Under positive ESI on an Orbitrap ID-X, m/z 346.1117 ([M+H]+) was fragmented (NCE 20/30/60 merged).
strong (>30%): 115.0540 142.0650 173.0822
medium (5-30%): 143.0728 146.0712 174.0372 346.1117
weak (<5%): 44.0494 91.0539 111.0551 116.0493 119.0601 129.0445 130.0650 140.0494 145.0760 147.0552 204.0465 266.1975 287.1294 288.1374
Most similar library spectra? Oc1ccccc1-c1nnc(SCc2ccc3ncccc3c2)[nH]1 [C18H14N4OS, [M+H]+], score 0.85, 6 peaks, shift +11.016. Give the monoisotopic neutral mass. 345.1048. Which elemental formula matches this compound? C19H15N5S. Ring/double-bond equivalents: 15. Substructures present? thioether; benzene ring; pyridine; imidazole. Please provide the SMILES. Cn1c2ccccc2n2c(SCc3cnc4ccccc4c3)nnc12.
